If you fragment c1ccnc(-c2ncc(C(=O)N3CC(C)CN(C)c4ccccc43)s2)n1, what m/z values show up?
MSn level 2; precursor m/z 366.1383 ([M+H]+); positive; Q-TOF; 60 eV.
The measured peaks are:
133.0764 100 = C8H9N2+; 162.0125 62 = C7H4N3S+; 161.0717 37 = C9H9N2O+; 92.0497 18 = C6H6N+; 106.0403 9; 149.0714 9 = C8H9N2O+; 164.0282 8 = C7H6N3S+; 190.0079 8 = C8H4N3OS+
